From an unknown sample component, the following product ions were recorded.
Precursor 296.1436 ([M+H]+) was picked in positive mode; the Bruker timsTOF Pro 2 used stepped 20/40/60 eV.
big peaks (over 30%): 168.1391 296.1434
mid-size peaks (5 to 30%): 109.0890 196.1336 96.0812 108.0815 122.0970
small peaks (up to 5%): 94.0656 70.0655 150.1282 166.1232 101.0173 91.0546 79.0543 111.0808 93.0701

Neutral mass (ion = [M+H]+): 296.1436 - 1.0073 = 295.1363 Da.
formula_candidates=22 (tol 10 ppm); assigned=C14H21N3O2S; error=+3.0 ppm; rdbe=6
Peak-by-peak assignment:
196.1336 C11H18NO2+, loss of C3H4N2S
168.1391 C10H18NO+, loss of C4H4N2OS
122.0970 C8H12N+, loss of C6H10N2O2S
109.0890 C7H11N+, loss of C7H11N2O2S
108.0815 C7H10N+, loss of C7H12N2O2S
96.0812 C6H10N+, loss of C8H12N2O2S
94.0656 C6H8N+, loss of C8H14N2O2S
We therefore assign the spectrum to O=C(CN1CCC(C2CCCO2)CC1)Nc1nccs1, a compound of formula C14H21N3O2S.
